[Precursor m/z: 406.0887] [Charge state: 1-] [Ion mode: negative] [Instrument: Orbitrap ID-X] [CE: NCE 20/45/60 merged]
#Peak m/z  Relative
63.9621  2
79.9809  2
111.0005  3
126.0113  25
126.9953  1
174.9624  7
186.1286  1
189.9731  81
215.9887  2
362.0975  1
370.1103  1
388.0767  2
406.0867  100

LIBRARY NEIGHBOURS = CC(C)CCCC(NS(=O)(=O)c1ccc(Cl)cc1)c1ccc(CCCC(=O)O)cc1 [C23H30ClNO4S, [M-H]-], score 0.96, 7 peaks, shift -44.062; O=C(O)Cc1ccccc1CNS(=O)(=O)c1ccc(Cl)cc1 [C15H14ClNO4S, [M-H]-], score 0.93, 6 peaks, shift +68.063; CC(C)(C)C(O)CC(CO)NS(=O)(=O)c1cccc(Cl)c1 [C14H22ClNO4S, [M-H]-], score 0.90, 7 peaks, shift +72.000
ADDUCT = [M-H]-
CANDIDATE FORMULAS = C20H22ClNO4S (+0.4 ppm), C23H19Cl2N3 (+0.9 ppm), C15H23Cl2N5O2S (+2.5 ppm); 92 CHNOPSFCl formulas within 5 ppm
FORMULA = C20H22ClNO4S
FRAGMENTS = 189.9731 C6H5ClNO2S-, 174.9624 C6H4ClO2S-, 111.0005 C6H4Cl-
NAME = terutroban
SMILES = Cc1ccc2c(c1CCC(=O)O)CCC(NS(=O)(=O)c1ccc(Cl)cc1)C2
